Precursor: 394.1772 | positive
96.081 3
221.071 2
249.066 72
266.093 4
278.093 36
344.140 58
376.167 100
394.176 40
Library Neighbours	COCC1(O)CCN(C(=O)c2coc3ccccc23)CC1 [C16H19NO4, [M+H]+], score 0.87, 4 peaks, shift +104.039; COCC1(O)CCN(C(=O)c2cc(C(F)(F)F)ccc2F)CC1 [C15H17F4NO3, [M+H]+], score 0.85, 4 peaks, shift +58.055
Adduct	[M+H]+
Formula	C22H23N3O4
Precursor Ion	C22H24N3O4+
Smiles	COCC1(O)CCN(C(=O)c2nn(-c3ccccc3)c(=O)c3ccccc23)CC1
Name	4-[4-hydroxy-4-(methoxymethyl)piperidine-1-carbonyl]-2-phenyl-1,2-dihydrophthalazin-1-one
Instrument	Bruker timsTOF Pro 2
Collision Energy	20 eV
Ccs	196.3
